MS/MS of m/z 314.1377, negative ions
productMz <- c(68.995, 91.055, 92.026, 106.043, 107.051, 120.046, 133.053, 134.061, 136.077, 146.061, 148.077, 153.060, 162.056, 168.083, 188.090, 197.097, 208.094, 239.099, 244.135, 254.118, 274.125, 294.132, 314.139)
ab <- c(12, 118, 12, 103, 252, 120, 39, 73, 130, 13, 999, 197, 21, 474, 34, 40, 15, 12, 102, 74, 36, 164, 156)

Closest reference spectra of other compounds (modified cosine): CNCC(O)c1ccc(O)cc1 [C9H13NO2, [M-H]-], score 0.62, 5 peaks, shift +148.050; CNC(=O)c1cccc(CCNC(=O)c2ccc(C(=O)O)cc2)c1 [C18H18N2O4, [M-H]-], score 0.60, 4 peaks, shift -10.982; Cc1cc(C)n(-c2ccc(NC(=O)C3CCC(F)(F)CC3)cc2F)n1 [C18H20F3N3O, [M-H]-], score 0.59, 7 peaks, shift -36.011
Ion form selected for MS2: [M-H]-
Formulas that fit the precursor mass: C11H26FN3O2S2 (-0.2 ppm), C16H20F3NO2 (+1.2 ppm), C18H21NO4 (-6.6 ppm), C13H24F3NO2S (-9.5 ppm); 37 CHNOPSFCl formulas within 10 ppm
Candidate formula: C16H20F3NO2
Note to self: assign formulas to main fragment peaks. 294.132 C16H18F2NO2-; 168.083 C9H11FNO-; 148.077 C9H10NO-; 136.077 C8H10NO-; 107.051 C7H7O-
Which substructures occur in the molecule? amide; phenol; benzene ring; trifluoromethyl
Canonical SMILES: CN(Cc1cccc(O)c1)C(=O)C1CCCCC1C(F)(F)F
Instrument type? Bruker timsTOF Pro 2
Energy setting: 40 eV
CCS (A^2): 171.5
